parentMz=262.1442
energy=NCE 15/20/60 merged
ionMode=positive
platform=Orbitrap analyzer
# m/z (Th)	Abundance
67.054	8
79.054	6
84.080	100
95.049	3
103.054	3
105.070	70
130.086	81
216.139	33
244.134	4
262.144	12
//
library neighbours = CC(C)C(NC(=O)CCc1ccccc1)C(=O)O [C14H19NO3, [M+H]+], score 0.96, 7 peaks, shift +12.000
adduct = [M+H]+
candidate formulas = C8H19N7OS (-1.0 ppm), C15H19NO3 (+1.6 ppm), C13H21F2NS (+2.5 ppm), C12H20FNO4 (-2.7 ppm), C10H20ClN5O (+4.9 ppm)
formula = C15H19NO3
fragments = 130.086 C6H12NO2+; 105.070 C8H9+; 84.080 C5H10N+
smiles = Cc1cccc(CC(=O)NC2(C(=O)O)CCCC2)c1
